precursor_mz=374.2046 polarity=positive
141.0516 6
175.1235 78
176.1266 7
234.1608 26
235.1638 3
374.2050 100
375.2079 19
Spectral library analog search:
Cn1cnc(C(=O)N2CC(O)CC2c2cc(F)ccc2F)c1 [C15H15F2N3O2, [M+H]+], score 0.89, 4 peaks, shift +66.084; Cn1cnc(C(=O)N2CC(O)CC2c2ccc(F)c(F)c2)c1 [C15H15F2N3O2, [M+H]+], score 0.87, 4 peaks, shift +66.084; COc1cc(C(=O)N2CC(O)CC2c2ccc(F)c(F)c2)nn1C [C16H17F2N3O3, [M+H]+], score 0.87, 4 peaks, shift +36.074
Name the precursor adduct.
[M+H]+
Which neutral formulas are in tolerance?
C16H31N5OS2 (+0.9 ppm), C21H25F2N3O (+2.0 ppm), C14H33FN3O3PS (+2.4 ppm), C12H29ClFN7O3 (-8.4 ppm); 51 CHNOPSFCl formulas within 10 ppm
So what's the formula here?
C21H25F2N3O
Any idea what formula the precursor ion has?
C21H26F2N3O+
Which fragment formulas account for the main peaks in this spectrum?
234.1608 C13H20N3O+; 175.1235 C11H15N2+; 141.0516 C8H7F2+
Best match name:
N-[1-(3,4-difluorophenyl)ethyl]-N-methyl-2-[4-(pyridin-4-yl)piperidin-1-yl]acetamide
SMILES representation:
c1cnccc1C1CCN(CC(=O)N(C)C(C)c2ccc(F)c(F)c2)CC1
MS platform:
Bruker timsTOF Pro 2
Collision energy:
20 eV
Collision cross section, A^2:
199.4
